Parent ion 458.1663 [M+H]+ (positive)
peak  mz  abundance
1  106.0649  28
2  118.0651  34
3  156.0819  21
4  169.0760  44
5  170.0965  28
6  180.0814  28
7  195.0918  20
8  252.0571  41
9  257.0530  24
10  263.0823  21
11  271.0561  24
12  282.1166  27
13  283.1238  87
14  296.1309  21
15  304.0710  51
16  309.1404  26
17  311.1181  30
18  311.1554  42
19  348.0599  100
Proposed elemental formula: C25H23N5O2S
Assign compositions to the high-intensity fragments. 311.1554 C22H19N2+, 283.1238 C20H15N2+, 282.1166 C20H14N2+
Total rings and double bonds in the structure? 17
Translate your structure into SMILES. Cn1cc(C2=C(c3cn(CCCSC(=N)N)c4ccccc34)C(=O)NC2=O)c2ccccc21
Which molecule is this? bisindolylmaleimide IX
Instrument: Orbitrap ID-X
Which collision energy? NCE 60
